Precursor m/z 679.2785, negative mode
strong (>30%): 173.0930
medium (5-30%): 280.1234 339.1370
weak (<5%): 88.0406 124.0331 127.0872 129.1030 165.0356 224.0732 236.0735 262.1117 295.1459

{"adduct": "[2M-H]-", "formula": "C16H21FN2O5", "smiles": "COc1ccc(CC(=O)N2CC(O)C(N(C)CC(=O)O)C2)cc1F", "name": "2-{[(4R)-1-[2-(3-fluoro-4-methoxyphenyl)acetyl]-4-hydroxypyrrolidin-3-yl](methyl)amino}acetic acid", "instrument": "Bruker timsTOF Pro 2", "collision_energy": "60 eV", "ccs": "248.4"}
